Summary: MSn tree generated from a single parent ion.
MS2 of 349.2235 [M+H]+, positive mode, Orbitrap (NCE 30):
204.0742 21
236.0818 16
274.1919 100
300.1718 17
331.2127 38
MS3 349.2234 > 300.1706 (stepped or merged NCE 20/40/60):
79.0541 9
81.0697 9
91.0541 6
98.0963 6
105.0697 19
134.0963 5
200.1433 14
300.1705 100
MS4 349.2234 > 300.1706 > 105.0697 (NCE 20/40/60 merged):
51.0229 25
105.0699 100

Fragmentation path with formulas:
C18H29N4O3+ -(CH7NO)-> C17H22N3O2+ -(C9H13N3O2)-> C8H9+
Q: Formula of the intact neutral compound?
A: C18H28N4O3
Q: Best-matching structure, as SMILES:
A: CNC(=O)NCC(=O)NCC1CCN(CC(O)c2ccccc2)CC1
Q: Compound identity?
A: N-{[1-(2-hydroxy-2-phenylethyl)piperidin-4-yl]methyl}-2-[(methylcarbamoyl)amino]acetamide
